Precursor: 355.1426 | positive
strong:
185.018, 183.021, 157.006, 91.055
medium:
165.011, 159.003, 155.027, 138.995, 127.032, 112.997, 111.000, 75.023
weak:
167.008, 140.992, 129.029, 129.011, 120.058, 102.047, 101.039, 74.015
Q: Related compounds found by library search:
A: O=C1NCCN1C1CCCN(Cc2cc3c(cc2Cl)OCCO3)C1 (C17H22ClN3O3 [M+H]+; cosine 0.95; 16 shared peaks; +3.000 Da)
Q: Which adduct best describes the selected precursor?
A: [M+H]+
Q: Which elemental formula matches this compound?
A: C17H23ClN2O4
Q: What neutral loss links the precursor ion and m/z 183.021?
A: C8H16N2O2
Q: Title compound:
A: 2-{1-[(7-chloro-2,3-dihydro-1,4-benzodioxin-6-yl)methyl]-3-hydroxypiperidin-3-yl}-N-methylacetamide
Q: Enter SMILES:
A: CNC(=O)CC1(O)CCCN(Cc2cc3c(cc2Cl)OCCO3)C1
Q: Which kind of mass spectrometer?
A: Bruker timsTOF Pro 2
Q: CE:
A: 60 eV
Q: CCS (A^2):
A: 179.7
